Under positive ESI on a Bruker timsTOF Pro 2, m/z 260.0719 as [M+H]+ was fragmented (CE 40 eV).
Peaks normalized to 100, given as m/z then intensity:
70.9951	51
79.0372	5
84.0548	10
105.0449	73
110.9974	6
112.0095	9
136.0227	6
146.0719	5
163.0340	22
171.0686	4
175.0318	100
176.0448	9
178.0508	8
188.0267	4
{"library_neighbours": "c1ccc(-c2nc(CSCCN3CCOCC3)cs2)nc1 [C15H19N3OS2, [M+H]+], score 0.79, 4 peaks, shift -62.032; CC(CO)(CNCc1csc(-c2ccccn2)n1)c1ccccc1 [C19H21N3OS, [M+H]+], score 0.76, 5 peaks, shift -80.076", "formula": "C10H9N7S", "fragments": "175.0318 C9H7N2S+, 163.0340 C8H7N2S+, 112.0095 C4H4N2S+", "smiles": "c1(NCc2csc(-c3ccccn3)n2)nnn[nH]1", "name": "N-{[2-(pyridin-2-yl)-1,3-thiazol-4-yl]methyl}-1H-1,2,3,4-tetrazol-5-amine"}
